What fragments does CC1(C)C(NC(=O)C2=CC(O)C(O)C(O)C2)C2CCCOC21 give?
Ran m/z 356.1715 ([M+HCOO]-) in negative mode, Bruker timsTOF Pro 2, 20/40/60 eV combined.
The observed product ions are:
292.1551 100 C16H22NO4-
310.1656 95 C16H24NO5-
274.1449 72 C16H20NO3-
356.1713 46
111.0447 35 C6H7O2-
236.1296 19 C13H18NO3-
93.0333 9 C6H5O-
266.1404 8 C14H20NO4-
190.0880 6 C11H12NO2-
174.0560 5 C10H8NO2-
85.0285 5 C4H5O2-
83.0505 4 C5H7O-
92.0253 3 C6H4O-
250.1454 3 C14H20NO3-
175.0614 3
81.0329 2 C5H5O-
